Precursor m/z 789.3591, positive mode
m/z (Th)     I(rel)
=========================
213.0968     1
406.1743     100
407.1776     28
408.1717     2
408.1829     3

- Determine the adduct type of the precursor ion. [2M+Na]+
- MONOISOTOPIC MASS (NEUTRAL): 383.1845
- What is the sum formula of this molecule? C21H25N3O4
- Fragmentation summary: 406.1743 C21H25N3NaO4+
- Double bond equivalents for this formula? 11
- Instrument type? Bruker timsTOF Pro 2
- Which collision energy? 60 eV
- CCS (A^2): 283.9
